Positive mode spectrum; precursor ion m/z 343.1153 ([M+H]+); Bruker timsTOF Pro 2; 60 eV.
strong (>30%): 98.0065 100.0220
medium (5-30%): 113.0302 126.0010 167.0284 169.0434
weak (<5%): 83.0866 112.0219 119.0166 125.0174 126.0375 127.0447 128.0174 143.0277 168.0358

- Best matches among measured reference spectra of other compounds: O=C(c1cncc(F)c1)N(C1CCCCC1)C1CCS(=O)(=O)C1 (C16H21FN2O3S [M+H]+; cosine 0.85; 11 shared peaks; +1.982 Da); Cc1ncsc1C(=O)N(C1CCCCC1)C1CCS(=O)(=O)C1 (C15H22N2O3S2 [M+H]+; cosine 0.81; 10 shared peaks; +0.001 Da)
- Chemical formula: C15H22N2O3S2
- Which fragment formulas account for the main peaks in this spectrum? 126.0010 C5H4NOS+, 100.0220 C4H6NS+, 98.0065 C4H4NS+
- Compound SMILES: Cc1ncc(C(=O)N(C2CCCCC2)C2CCS(=O)(=O)C2)s1
- What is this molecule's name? N-cyclohexyl-N-(1,1-dioxo-1lambda6-thiolan-3-yl)-2-methyl-1,3-thiazole-5-carboxamide
